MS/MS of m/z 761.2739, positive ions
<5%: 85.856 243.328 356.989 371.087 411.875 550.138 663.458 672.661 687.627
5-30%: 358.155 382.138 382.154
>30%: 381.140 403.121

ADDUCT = [2M+H]+
FORMULA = C17H21FN4O3S
INSTRUMENT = Bruker timsTOF Pro 2
COLLISION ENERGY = 20 eV
CCS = 246.7
